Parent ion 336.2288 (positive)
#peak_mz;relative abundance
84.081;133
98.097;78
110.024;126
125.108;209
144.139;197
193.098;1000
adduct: [M+H]+
formula: C18H29N3O3
precursor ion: C18H30N3O3+
fragments: 193.098 C10H13N2O2+, 144.139 C8H18NO+, 125.108 C7H13N2+
rdbe: 6
smiles: CCOCC1CCCN(C(=O)c2c(C)nc(C(C)(C)C)[nH]c2=O)C1
instrument: Bruker timsTOF Pro 2
collision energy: 40 eV
ccs: 183.2
